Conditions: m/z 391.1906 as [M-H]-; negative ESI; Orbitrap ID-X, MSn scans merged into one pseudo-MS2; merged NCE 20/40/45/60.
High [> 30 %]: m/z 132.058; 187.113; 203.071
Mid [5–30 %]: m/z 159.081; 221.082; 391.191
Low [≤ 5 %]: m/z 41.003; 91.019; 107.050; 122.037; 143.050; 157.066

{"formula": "C25H28O4", "name": "Glabrol", "smiles": "CC(C)=CCc1cc(C2CC(=O)c3ccc(O)c(CC=C(C)C)c3O2)ccc1O", "reported_from": "Glycyrrhiza glabra, Sophora jaubertii, Sophora alopecuroides, among others"}
